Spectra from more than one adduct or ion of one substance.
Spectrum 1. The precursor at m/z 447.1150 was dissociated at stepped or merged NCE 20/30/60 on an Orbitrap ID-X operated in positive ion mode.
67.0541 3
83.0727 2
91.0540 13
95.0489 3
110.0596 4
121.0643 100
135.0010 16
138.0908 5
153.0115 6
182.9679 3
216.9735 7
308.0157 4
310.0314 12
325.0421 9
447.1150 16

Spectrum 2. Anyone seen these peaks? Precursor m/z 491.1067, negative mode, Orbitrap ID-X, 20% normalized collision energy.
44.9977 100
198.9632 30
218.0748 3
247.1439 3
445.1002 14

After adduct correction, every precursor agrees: 446.1077 from 447.1150 as [M+H]+, 446.1085 from 491.1067 as [M+HCOO]-.
formula	C20H22N4O4S2
fragments	from the [M+HCOO]- precursor, 445.1002 C20H21N4O4S2-; 198.9632 C6H3N2O2S2-
smiles	COc1cccc(CNC(=O)C2CCCN(S(=O)(=O)c3cccc4nsnc34)C2)c1
name	1-(2,1,3-benzothiadiazol-4-ylsulfonyl)-N-(3-methoxybenzyl)-3-piperidinecarboxamide
